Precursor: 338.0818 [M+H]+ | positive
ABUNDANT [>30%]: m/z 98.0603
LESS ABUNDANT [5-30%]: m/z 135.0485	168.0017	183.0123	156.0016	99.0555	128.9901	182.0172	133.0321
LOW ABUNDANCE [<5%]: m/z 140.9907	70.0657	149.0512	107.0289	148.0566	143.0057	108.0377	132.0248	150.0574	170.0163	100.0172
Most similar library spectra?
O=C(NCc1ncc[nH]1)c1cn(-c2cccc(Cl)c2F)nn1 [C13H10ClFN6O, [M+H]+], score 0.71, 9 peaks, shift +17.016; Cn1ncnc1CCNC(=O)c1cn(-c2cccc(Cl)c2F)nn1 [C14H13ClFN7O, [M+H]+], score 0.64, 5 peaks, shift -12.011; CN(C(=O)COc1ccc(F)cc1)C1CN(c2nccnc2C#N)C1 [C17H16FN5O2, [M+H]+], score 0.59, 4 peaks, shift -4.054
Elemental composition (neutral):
C14H13ClFN5O2
Assign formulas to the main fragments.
128.9901 C6H3ClF+, 99.0555 C4H7N2O+, 98.0603 C5H8NO+, 70.0657 C4H8N+
Are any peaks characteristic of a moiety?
70.0657 = pyrrolinium (proline/pyrrolidine immonium)
Output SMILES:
c1(F)c(Cl)cccc1-n1cc(C(=O)NC2CC(=O)N(C)C2)nn1
Instrument:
Bruker timsTOF Pro 2
Which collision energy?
60 eV
Collision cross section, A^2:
182.4
